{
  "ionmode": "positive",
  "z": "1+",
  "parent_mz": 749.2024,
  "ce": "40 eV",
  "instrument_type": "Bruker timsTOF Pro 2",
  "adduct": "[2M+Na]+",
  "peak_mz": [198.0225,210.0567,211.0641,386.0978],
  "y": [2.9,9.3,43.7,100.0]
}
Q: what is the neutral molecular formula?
C17H21N3O2S2
Unsaturation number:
9
In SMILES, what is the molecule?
O=C(CS(=O)Cc1nnc(-c2ccccc2)s1)NC1CCCCC1
